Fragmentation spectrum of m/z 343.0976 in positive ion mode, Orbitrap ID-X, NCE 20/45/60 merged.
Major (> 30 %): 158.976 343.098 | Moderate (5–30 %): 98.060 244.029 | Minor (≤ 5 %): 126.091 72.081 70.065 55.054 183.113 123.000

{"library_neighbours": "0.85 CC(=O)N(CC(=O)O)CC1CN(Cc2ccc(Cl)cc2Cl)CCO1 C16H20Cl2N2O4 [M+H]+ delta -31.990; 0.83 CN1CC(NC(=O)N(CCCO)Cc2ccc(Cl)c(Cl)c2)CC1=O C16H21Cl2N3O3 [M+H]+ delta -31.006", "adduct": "[M+H]+", "formula": "C16H20Cl2N2O2", "fragments": "244.029 C11H12Cl2NO+, 158.976 C7H5Cl2+, 98.060 C5H8NO+", "smiles": "N1(C(=O)C2CN(Cc3ccc(Cl)cc3Cl)CCO2)CCCC1"}
